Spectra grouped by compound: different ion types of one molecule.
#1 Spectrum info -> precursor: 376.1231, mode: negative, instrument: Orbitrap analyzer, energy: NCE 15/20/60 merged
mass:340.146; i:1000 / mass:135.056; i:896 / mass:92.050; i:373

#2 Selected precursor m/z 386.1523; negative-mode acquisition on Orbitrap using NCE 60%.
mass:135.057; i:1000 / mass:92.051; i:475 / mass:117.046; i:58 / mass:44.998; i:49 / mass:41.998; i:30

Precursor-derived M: 341.1537 from 376.1231 as [M+Cl]-, 341.1541 from 386.1523 as [M+HCOO]-.
{"formula": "C19H20FN3O2", "fragments": "from the [M+HCOO]- precursor, 135.057 C7H7N2O-, 117.046 C7H5N2-, 92.051 C6H6N-, 41.998 CNO-", "smiles": "NC(=O)c1ccc(NC(=O)N2CCCC2Cc2ccc(F)cc2)cc1"}
